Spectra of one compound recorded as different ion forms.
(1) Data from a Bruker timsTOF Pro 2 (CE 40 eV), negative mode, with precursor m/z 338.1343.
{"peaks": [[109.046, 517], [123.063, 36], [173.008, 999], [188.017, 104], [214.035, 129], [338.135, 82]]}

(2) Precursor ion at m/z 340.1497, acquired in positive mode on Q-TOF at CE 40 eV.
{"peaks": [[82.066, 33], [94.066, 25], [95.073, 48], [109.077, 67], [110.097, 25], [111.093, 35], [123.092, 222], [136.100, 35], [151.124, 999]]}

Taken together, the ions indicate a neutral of 339.1416 from 338.1343 as [M-H]-; 339.1424 from 340.1497 as [M+H]+.
Q: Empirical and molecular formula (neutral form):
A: C16H22FN3O2S
Q: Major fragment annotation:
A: from the [M+H]+ precursor, 136.100 C8H12N2+, 123.092 C7H11N2+, 111.093 C6H11N2+
Q: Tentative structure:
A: Cc1ccc(F)cc1S(=O)(=O)NC(C)Cc1c(C)nn(C)c1C
Q: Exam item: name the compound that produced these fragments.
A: 5-fluoro-2-methyl-N-[1-(1,3,5-trimethyl-1H-pyrazol-4-yl)propan-2-yl]benzene-1-sulfonamide
